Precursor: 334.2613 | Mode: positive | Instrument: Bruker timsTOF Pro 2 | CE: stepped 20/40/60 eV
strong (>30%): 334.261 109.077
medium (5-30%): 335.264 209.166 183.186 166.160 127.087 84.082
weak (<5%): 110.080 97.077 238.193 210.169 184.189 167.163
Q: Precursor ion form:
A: [M+H]+
Q: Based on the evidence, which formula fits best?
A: C18H31N5O
Q: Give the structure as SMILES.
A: C(NC(=O)NCC1CCCN1C1CCCCC1)c1cnn(C)c1C
Q: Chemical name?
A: 1-[(1-cyclohexylpyrrolidin-2-yl)methyl]-3-[(1,5-dimethyl-1H-pyrazol-4-yl)methyl]urea
